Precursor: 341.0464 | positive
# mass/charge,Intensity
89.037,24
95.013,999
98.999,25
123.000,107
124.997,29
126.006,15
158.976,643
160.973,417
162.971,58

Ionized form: [M+H]+
State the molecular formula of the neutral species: C15H14Cl2N2O3
What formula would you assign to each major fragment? 158.976 C7H5Cl2+; 123.000 C7H4Cl+; 95.013 C5H3O2+
Proposed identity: N-[(2,4-dichlorophenyl)methyl]-2-[(furan-2-yl)formamido]-N-methylacetamide
Propose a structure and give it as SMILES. C(NC(=O)c1ccco1)C(=O)N(C)Cc1ccc(Cl)cc1Cl
MS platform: Bruker timsTOF Pro 2
Energy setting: 60 eV
Collision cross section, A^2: 173.8
